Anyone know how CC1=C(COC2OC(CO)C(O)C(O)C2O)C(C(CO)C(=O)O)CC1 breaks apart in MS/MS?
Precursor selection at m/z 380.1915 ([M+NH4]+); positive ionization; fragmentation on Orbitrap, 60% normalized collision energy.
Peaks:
**BIG PEAKS (above 30% of base peak)** 119.0853
**MID-SIZE PEAKS (5-30%)** 91.0540, 93.0696, 95.0853, 105.0696, 107.0854, 121.1010, 147.0803
